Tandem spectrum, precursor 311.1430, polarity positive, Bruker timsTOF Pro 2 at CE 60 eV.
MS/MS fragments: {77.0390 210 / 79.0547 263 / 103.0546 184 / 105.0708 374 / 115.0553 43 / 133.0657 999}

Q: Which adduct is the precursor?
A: [M+H]+
Q: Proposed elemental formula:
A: C15H22N2O3S
Q: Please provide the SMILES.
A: CCNS(=O)(=O)C1CCN(Cc2ccc3c(c2)CCO3)C1
